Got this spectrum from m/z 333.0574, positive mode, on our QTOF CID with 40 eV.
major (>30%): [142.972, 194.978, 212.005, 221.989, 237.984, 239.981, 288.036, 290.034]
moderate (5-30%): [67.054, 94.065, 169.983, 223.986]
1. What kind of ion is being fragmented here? [M+H]+
2. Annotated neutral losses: CH3NO (formamide (or NH3 + CO)) to 288.036
3. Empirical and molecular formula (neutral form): C15H13ClN4OS
4. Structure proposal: N#CC1(C(=O)Nc2nsc(-c3ccccc3Cl)n2)CCCC1
